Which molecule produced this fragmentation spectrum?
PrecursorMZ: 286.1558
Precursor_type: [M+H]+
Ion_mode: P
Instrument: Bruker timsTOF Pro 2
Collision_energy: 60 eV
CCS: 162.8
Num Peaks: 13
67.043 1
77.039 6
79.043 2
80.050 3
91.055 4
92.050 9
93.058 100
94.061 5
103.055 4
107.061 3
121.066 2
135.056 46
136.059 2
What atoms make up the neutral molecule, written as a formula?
C16H19N3O2
Molecular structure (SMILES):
CC(c1cccc(O)c1)N(C)C(=O)NCc1cccnc1
What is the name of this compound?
1-[1-(3-hydroxyphenyl)ethyl]-1-methyl-3-[(pyridin-3-yl)methyl]urea
